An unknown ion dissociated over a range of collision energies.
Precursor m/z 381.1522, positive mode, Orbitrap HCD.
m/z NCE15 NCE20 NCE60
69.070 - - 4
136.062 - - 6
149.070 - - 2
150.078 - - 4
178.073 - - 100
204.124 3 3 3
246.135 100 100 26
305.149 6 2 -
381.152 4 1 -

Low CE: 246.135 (C12H16N5O+) most intense. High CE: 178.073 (C7H8N5O+) most intense.
Ion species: [M+H]+. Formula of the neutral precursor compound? C15H20N6O6. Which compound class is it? Purine nucleosides. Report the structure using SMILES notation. O=[N+]([O-])OCC1OC(n2cnc3c(NC4CCCC4)ncnc32)C(O)C1O. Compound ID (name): Trabodenoson.
